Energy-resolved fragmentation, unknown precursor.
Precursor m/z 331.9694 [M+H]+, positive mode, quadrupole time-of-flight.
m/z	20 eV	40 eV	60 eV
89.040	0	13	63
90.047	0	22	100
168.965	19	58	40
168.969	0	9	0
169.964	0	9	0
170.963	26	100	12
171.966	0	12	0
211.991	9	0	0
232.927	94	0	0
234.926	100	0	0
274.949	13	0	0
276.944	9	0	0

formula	C10H10BrN3O3S
smiles	Cc1cc(Br)ccc1S(=O)(=O)Nc1nonc1C
